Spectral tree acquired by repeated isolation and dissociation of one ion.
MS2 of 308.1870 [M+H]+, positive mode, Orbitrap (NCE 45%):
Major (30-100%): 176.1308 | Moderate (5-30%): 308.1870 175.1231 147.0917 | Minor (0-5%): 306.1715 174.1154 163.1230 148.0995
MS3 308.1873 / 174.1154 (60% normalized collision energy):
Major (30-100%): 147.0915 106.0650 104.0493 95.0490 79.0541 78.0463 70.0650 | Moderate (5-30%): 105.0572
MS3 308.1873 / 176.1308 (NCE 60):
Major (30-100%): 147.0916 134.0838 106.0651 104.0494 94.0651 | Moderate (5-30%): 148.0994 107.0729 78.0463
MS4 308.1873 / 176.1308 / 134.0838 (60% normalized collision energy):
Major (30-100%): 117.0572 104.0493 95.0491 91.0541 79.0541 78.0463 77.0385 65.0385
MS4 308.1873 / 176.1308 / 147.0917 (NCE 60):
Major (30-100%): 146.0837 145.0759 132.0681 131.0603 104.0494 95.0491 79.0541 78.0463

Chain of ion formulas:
C18H22N5+, minus C7H8N3 gives C11H14N2+
C18H22N5+, minus C7H6N3 gives C11H16N2+, minus C3H6 gives C8H10N2+
C18H22N5+, minus C7H6N3 gives C11H16N2+, minus C2H5 gives C9H11N2+
Neutral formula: C18H21N5
Canonical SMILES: Cc1cc(CNc2ccc(C)c(C#N)n2)cc(N2CCCC2)n1
